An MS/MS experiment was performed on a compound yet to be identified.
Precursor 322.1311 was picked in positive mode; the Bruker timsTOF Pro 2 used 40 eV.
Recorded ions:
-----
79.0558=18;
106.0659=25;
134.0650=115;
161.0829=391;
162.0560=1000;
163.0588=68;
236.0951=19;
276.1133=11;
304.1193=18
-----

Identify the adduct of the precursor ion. [M+H]+
What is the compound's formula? C17H15N5O2
Propose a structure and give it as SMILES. n1c[nH]c(-c2ccc(NC(=O)c3cc4c([nH]c3=O)CCC4)cc2)n1
Which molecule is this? 2-oxo-N-[4-(4H-1,2,4-triazol-3-yl)phenyl]-1H,2H,5H,6H,7H-cyclopenta[b]pyridine-3-carboxamide
